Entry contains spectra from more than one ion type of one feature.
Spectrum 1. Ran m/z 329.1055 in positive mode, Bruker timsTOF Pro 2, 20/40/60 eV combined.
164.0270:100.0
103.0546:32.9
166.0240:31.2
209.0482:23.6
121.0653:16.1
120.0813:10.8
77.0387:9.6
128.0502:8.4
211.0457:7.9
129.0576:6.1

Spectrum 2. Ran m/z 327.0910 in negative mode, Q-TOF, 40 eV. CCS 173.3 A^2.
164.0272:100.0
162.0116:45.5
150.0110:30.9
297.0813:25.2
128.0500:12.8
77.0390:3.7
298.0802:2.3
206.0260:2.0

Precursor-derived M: 328.0982 from 329.1055 as [M+H]+; 328.0983 from 327.0910 as [M-H]-.
Formula: C18H17ClN2O2
Fragments: from the [M-H]- precursor, 297.0813 C17H14ClN2O-; 164.0272 C9H7ClN-; 162.0116 C9H5ClN-; 150.0110 C8H5ClN-; 128.0500 C9H6N-
Smiles: O=C(Cc1c[nH]c2ccc(Cl)cc12)NC(CO)c1ccccc1
